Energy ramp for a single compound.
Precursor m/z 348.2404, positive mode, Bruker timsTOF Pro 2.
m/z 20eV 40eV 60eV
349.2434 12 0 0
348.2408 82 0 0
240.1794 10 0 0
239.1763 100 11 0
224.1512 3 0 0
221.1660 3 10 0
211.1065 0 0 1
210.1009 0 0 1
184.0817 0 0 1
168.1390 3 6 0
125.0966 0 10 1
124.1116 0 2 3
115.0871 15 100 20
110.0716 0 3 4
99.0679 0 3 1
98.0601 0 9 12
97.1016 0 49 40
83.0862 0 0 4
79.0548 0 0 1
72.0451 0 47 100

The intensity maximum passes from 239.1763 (C13H23N2O2+) at low energy to 72.0451 (C3H6NO+) at high energy.
{"adduct": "[M+H]+", "fragments": "239.1763 C13H23N2O2+, 125.0966 C8H13O+, 115.0871 C5H11N2O+, 98.0601 C5H8NO+, 97.1016 C7H13+, 72.0451 C3H6NO+", "formula": "C18H29N5O2", "smiles": "N(C(=O)CC1CCCCC1)C(C)C(=O)NCCn1cnnc1C1CC1", "name": "2-(2-cyclohexylacetamido)-N-[2-(3-cyclopropyl-4H-1,2,4-triazol-4-yl)ethyl]propanamide"}
